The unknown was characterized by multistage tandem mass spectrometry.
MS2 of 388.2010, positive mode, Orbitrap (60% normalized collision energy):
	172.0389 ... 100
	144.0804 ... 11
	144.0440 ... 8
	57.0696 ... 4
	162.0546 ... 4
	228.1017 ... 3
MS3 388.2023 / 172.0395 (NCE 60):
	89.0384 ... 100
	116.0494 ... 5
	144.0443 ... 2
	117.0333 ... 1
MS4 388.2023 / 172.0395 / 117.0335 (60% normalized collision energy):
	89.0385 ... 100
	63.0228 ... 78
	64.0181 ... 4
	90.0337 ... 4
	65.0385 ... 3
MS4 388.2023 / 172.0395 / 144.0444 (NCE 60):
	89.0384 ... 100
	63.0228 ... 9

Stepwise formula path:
C24H26N3O2+, minus C14H20N2 gives C10H6NO2+, minus C2HNO gives C8H5O+
C24H26N3O2+, minus C14H20N2 gives C10H6NO2+, minus CO gives C9H6NO+
The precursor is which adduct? [M+H]+. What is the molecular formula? C24H25N3O2. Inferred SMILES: c12ccccc1c(CCNC(=O)c1cn(CC(C)C)c(=O)c3ccccc13)c[nH]2.
